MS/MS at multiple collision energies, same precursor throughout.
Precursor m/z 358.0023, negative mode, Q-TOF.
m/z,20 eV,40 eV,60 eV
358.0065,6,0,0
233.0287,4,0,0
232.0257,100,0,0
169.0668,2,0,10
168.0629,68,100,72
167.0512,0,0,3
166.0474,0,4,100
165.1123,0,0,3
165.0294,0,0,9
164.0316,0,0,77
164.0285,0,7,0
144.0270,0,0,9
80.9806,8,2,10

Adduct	[M-H]-
Fragments	168.0629 C9H8F2N-; 166.0474 C9H6F2N-; 80.9806 C4HS-
Formula	C14H11F2NO4S2
Smiles	O=C(O)c1csc(S(=O)(=O)N2CCCc3cc(F)c(F)cc32)c1
